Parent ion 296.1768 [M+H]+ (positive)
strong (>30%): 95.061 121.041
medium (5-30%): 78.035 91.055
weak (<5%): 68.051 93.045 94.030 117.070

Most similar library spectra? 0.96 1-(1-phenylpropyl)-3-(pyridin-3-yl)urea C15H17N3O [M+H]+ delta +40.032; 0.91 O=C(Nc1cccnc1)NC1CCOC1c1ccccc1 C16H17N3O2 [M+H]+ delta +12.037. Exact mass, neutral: 295.1685. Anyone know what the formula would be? C18H21N3O. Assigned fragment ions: 121.041 C6H5N2O+; 95.061 C5H7N2+; 93.045 C5H5N2+; 91.055 C7H7+; 78.035 C5H4N+. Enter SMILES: C1CCCC1C(NC(=O)Nc1cccnc1)c1ccccc1. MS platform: Bruker timsTOF Pro 2. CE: 60 eV. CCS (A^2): 177.1.
